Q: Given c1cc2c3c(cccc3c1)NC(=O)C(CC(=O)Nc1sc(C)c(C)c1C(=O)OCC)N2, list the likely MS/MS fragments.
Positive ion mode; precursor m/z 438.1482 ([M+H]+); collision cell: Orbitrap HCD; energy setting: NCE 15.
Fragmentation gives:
dominant (30-100%):
239.081
intermediate (5-30%):
197.071; 392.106; 169.076; 234.022; 196.043
minor (0-5%):
360.132; 200.074; 438.146
